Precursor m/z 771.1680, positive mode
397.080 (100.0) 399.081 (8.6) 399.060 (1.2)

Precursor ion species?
[2M+Na]+
Deduce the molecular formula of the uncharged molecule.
C19H16F2N2O2S
Unsaturation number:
12
Instrument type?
Bruker timsTOF Pro 2
Energy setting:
20 eV
Collision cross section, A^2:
266.1
